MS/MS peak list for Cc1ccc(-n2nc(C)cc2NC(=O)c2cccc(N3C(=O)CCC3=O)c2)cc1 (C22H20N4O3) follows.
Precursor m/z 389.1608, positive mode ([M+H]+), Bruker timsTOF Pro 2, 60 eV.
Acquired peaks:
Product m/z & RelativeIntensity & assignment \\
77.039 & 3 & C6H5+ \\
78.034 & 2 &  \\
91.054 & 3 & C7H7+ \\
104.050 & 38 & C7H6N+ \\
105.034 & 3 & C7H5O+ \\
117.058 & 2 & C8H7N+ \\
118.066 & 9 & C8H8N+ \\
132.045 & 100 & C8H6NO+ \\
146.061 & 14 & C9H8NO+ \\
174.056 & 28 & C10H8NO2+ \\
202.051 & 23 & C11H8NO3+ \\
Ion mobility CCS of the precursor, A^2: 194.8
